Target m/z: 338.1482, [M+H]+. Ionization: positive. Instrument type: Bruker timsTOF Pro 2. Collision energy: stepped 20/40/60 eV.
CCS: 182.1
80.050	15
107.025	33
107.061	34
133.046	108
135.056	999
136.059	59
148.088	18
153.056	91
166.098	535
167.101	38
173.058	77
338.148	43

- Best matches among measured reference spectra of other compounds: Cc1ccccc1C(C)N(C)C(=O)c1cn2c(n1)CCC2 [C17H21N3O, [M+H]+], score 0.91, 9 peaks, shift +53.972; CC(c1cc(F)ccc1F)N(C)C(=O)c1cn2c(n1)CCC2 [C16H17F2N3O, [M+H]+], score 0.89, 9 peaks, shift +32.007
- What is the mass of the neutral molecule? 337.1402
- What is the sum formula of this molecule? C17H18F3N3O
- What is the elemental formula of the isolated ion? C17H19F3N3O+
- Candidate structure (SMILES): CC(c1ccc(C(F)(F)F)cc1)N(C)C(=O)c1cn2c(n1)CCC2
